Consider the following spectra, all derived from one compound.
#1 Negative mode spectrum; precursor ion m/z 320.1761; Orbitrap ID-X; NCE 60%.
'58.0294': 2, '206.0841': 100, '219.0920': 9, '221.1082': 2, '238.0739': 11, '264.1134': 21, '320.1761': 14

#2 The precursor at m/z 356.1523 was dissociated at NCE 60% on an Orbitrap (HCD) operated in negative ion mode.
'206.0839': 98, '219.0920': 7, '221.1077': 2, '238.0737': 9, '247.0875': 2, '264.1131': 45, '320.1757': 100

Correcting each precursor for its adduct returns 321.1834 from 320.1761 as [M-H]-; 321.1829 from 356.1523 as [M+Cl]-.
{"formula": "C20H23N3O", "fragments": "from the [M+Cl]- precursor, 320.1757 C20H22N3O-; 264.1131 C16H14N3O-; 219.0920 C15H11N2-; 206.0839 C14H10N2-", "smiles": "N(C(=O)CCc1ccc2nc(-c3ccccc3)[nH]c2c1)C(C)(C)C"}
